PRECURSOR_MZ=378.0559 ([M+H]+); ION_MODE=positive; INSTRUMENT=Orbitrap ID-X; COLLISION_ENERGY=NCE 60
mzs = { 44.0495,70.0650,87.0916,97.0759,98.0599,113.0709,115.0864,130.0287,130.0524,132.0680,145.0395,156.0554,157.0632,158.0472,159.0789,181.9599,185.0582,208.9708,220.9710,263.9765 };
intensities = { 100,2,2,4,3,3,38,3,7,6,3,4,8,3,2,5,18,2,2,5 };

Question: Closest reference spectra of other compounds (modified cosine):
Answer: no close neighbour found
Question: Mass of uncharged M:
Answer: 377.0487
Question: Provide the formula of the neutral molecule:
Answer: C15H16BrN5O2
Question: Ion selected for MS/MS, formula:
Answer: C15H17BrN5O2+
Question: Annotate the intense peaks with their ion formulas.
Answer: 185.0582 C10H7N3O+, 115.0864 C5H11N2O+, 44.0495 C2H6N+
Question: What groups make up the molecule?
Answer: lactam; urea; benzene ring; pyrazole; aryl bromide
Question: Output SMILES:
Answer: CN1CCC(NC(=O)Nc2cnn(-c3ccccc3Br)c2)C1=O
